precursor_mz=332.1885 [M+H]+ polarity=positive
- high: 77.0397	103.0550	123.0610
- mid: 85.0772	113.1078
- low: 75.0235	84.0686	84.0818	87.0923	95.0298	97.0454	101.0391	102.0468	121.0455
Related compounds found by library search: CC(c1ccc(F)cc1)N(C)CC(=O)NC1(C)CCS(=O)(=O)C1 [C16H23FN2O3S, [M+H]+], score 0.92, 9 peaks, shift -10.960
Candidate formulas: C17H22FN5O (+1.2 ppm), C14H28F3NO2S (+5.9 ppm), C11H27ClFN5O3 (+7.8 ppm); 26 CHNOPSFCl formulas within 10 ppm
Formula: C17H22FN5O
What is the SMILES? CC(c1cccc(F)c1)N1CCN(C(=O)C(C)n2cncn2)CC1
Instrument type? Bruker timsTOF Pro 2
Which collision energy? 60 eV
CCS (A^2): 174.4
